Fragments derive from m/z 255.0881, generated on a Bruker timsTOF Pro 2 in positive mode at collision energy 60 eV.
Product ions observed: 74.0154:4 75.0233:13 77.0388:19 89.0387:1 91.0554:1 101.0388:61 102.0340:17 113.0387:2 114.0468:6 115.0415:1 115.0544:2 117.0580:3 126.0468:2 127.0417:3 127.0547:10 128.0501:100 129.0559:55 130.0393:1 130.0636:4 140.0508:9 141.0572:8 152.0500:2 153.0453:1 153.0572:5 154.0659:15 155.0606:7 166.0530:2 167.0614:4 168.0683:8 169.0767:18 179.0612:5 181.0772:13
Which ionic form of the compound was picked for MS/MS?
[M+H]+
If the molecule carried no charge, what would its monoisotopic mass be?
254.0804
Parent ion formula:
C13H11N4O2+
Fragment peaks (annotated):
130.0636 C9H8N+, 129.0559 C9H7N+, 128.0501 C9H6N+, 127.0417 C9H5N+, 77.0388 C6H5+
m/z 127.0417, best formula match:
C9H5N+
Product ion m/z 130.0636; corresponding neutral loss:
C4H3N3O2
Any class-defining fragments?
77.0388 = phenyl
Give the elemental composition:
C13H10N4O2
Index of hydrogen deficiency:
11
List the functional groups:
carboxylic acid; benzene ring; pyridine
Assigned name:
5-methyl-1-(quinolin-8-yl)-1H-1,2,3-triazole-4-carboxylic acid
SMILES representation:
Cc1c(C(=O)O)nnn1-c1cccc2cccnc12
